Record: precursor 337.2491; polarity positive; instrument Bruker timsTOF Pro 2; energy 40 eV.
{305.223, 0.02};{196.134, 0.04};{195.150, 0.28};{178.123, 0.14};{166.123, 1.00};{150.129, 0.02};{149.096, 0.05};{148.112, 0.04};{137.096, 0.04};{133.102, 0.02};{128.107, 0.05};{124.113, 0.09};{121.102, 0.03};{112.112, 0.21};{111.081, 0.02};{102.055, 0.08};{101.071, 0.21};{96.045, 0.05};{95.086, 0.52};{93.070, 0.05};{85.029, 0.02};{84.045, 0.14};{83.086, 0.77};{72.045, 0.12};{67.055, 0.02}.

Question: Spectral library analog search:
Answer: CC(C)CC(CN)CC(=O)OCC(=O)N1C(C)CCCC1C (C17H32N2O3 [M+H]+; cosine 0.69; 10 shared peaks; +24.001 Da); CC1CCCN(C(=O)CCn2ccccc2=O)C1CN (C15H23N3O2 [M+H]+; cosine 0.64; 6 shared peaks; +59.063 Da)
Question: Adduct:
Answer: [M+H]+
Question: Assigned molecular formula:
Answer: C19H32N2O3
Question: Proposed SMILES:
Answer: COC1(CNC(=O)C2CN(C(=O)C3CCCCC3)C2)CCCCC1
